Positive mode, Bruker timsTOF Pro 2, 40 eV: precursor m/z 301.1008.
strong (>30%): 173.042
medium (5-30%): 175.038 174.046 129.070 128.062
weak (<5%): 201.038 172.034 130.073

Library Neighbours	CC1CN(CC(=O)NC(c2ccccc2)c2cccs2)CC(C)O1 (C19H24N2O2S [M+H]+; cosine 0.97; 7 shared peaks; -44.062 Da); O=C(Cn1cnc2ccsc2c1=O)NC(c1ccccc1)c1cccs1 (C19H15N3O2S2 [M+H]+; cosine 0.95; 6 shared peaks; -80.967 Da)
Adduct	[M+H]+
Candidate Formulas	C16H16N2O2S (+0.9 ppm), C11H11F3N6O (-3.7 ppm), C9H13FN8OS (+6.1 ppm), C9H21N2O5PS (+8.8 ppm); 49 CHNOPSFCl formulas within 10 ppm
Formula	C16H16N2O2S
Smiles	C=CCNC(=O)NC(=O)CSc1ccc2ccccc2c1
